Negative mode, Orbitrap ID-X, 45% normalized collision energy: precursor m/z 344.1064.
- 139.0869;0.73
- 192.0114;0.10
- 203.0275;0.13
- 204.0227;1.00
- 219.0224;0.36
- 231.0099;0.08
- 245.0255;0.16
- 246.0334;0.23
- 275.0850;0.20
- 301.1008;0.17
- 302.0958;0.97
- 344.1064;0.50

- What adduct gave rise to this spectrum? [M-H]-
- Possible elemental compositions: C10H13F6N7 (0.0 ppm), C12H20ClN7OS (-0.5 ppm), C19H20ClNO3 (+1.5 ppm), C17H19N3O3S (-3.0 ppm), C14H21Cl2N5O (+3.9 ppm); 37 CHNOPSFCl formulas within 5 ppm
- What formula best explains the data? C17H19N3O3S
- Groups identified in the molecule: amide, lactam, benzene ring, thiazole
- Which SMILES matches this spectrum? CCC(CC)C(=O)Nc1nc(-c2ccc3c(c2)NC(=O)CO3)cs1
